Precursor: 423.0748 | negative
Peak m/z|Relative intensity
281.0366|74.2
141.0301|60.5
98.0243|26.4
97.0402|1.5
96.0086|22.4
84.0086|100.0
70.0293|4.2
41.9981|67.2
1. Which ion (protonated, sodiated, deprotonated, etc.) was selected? [M-H]-
2. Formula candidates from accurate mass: C17H18Cl2N6O3 (+0.8 ppm), C18H15F3N4O3S (+0.9 ppm), C15H20Cl2F2N6S (+1.3 ppm), C13H10F2N10O5 (+4.0 ppm), C26H17ClN2S (+4.7 ppm); 139 CHNOPSFCl formulas within 5 ppm
3. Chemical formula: C18H15F3N4O3S
4. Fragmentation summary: 281.0366 C13H8F3N2S-, 84.0086 C3H2NO2-, 41.9981 CNO-
5. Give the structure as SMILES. Cc1nn(-c2cccc(C(F)(F)F)c2)c2sc(C(=O)NCC3CNC(=O)O3)cc12
6. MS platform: Orbitrap ID-X
7. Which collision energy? NCE 30
